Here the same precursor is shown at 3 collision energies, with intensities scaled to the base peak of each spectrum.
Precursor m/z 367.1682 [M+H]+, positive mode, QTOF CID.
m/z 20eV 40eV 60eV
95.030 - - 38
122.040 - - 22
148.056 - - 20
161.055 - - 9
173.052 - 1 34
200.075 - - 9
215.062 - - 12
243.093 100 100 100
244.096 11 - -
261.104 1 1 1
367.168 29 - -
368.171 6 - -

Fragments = 243.093 C14H12FN2O+; 215.062 C12H8FN2O+; 173.052 C10H6FN2+; 95.030 C6H4F+
Formula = C19H19FN6O
Smiles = n12ncnc1CN(C(=O)c1nn(-c3cccc(F)c3)c3c1CCCC3)CC2
Name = 1-(3-fluorophenyl)-3-{5H,6H,7H,8H-[1,2,4]triazolo[1,5-a]pyrazine-7-carbonyl}-4,5,6,7-tetrahydro-1H-indazole
